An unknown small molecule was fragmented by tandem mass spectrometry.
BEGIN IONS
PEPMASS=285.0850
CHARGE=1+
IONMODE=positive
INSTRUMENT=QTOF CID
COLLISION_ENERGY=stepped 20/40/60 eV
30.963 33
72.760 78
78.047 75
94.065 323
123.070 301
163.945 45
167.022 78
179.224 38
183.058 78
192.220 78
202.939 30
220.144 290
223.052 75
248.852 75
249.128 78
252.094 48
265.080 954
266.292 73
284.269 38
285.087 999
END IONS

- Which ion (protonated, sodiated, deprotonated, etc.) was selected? [M+H]+
- Deduce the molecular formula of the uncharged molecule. C13H11F3N2O2
- What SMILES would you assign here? C(c1ccn(C)c(=O)c1)n1cc(C(F)(F)F)ccc1=O
